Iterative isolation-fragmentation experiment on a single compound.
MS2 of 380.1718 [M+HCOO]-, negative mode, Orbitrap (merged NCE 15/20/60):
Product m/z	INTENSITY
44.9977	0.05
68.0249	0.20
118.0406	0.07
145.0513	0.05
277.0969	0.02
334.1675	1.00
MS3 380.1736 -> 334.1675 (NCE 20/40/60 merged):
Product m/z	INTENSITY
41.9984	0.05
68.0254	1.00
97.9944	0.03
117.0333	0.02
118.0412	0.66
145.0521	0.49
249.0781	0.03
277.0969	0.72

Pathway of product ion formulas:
C20H22N5O3- -(CH2O2)-> C19H20N5O-
Anyone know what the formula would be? C19H21N5O. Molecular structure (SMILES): CC(C)(C)C(NC(=O)c1ccnc(-n2cncn2)c1)c1ccccc1.
